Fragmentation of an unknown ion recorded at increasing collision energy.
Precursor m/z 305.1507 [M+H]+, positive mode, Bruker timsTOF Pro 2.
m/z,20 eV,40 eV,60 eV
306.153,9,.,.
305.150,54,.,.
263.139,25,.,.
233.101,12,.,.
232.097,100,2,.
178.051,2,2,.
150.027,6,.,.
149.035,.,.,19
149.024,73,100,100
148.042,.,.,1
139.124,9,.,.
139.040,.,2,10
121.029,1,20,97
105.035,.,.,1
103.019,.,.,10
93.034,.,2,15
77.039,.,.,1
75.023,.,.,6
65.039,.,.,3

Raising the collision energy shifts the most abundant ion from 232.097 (C13H14NO3+) to 149.024 (C8H5O3+).
1. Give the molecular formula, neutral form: C16H20N2O4
2. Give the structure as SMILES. CC(=O)N(C)C1CCN(C(=O)c2ccc(C(=O)O)cc2)CC1
